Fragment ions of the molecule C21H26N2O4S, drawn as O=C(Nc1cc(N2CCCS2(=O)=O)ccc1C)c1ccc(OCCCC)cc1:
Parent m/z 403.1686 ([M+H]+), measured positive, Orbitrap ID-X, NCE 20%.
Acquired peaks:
{"mz_values": [403.1679, 347.1053, 253.0637, 177.0908, 161.0707, 151.1114], "intensity_values": [1.00, 0.03, 0.06, 0.11, 0.03, 0.04], "assignment": ["C21H27N2O4S+", "C17H19N2O4S+", "C11H13N2O3S+", "C11H13O2+", "C9H9N2O+", "C10H15O+"]}
